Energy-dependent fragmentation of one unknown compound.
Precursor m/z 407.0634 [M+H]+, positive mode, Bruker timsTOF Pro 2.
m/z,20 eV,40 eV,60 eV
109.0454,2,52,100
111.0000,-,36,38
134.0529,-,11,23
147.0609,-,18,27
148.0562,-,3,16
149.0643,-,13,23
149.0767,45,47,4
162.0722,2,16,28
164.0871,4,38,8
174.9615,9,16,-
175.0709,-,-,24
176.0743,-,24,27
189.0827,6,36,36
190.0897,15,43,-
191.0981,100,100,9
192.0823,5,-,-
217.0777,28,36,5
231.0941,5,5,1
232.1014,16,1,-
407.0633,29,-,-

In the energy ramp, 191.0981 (C11H12FN2+) starts as the base peak and 109.0454 (C7H6F+) ends as it.
MS2 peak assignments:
191.0981 C11H12FN2+; 189.0827 C11H10FN2+; 174.9615 C6H4ClO2S+; 149.0767 C10H10F+; 147.0609 C10H8F+; 134.0529 C9H7F+; 111.0000 C6H4Cl+; 109.0454 C7H6F+
What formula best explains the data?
C19H16ClFN2O3S
Structure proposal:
Cc1ccc(F)cc1C1(c2noc(CS(=O)(=O)c3ccc(Cl)cc3)n2)CC1
